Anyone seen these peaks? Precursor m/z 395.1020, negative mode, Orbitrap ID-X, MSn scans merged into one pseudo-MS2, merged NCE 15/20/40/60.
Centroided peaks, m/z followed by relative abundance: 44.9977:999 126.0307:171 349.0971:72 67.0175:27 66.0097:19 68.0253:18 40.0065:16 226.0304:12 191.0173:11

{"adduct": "[M+HCOO]-", "candidate_formulas": "C15H18N4O4S (-3.1 ppm), C9H23ClN4O6S (+3.2 ppm), C20H18ClF3 (-3.2 ppm); 49 CHNOPSFCl formulas within 5 ppm", "formula": "C15H18N4O4S", "neutral_losses": "CH2O2 (formic acid from the adduct) to 349.0971", "smiles": "CCOC(=O)c1cc(S(=O)(=O)N2CCn3cnnc3C2)ccc1C"}
